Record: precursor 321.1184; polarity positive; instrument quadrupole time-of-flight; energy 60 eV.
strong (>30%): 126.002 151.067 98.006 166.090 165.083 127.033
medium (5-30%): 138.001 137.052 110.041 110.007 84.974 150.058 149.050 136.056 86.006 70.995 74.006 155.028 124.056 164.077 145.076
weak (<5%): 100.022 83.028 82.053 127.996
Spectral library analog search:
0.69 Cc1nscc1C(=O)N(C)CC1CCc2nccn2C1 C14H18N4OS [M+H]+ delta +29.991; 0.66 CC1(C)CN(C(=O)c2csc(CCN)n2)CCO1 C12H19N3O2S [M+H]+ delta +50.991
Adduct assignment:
[M+H]+
neutral_monoisotopic_mass:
320.1107
Formula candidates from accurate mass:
C9H16F4N4O4 (+1.1 ppm), C15H17FN4OS (+1.3 ppm), C9H20Cl2F2N6 (+5.2 ppm), C17H18ClFN2O (+6.1 ppm); 58 CHNOPSFCl formulas within 10 ppm
Which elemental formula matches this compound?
C15H17FN4OS
What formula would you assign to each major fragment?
166.090 C9H11FN2+; 165.083 C9H10FN2+; 151.067 C8H8FN2+; 126.002 C5H4NOS+; 98.006 C4H4NS+
Structural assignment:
CN1CCN(C(=O)c2csc(CCN)n2)c2ccc(F)cc21
